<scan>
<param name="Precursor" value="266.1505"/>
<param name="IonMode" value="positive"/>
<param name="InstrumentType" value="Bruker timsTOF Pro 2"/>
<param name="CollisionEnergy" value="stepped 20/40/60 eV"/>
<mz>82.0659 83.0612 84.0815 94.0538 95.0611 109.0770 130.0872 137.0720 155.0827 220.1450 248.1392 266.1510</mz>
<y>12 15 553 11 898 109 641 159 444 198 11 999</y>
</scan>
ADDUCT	[M+H]+
NEUTRAL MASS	265.1426
PRECURSOR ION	C13H20N3O3+
FRAGMENTS	220.1450 C12H18N3O+; 137.0720 C7H9N2O+; 130.0872 C6H12NO2+; 95.0611 C5H7N2+; 84.0815 C5H10N+
NEUTRAL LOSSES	CH2O2 (formic acid (or H2O + CO)) to 220.1450
DIAGNOSTIC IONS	84.0815 = tetrahydropyridinium (piperidine type)
FORMULA	C13H19N3O3
RDBE	6
GROUPS	carboxylic acid, amide, piperidine, pyrazole
SMILES	C(Cc1ccnn1C)C(=O)N1CCCCC1C(=O)O
